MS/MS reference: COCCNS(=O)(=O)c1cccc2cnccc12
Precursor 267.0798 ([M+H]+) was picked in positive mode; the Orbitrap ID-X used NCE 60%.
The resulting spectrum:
**abundant (> 30 %)** 129.0568 [C9H7N+]
**less abundant (5–30 %)** 105.0569 130.0647 [C9H8N+] 146.0596
**low abundance (≤ 5 %)** 117.0569 118.0647 132.0440 145.0518 209.0377 [C9H9N2O2S+]
